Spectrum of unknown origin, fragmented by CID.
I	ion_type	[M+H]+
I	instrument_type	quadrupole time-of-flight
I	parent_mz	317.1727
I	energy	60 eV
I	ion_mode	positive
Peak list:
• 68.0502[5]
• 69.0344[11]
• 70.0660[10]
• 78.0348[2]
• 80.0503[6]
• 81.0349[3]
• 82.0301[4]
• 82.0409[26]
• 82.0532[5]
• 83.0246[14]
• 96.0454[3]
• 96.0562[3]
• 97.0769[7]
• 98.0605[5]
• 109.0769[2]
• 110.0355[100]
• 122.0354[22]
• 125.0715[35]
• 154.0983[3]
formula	C15H20N6O2
smiles	Cc1noc(C2CCN(C(=O)Nc3ccnn3C3CCC3)C2)n1
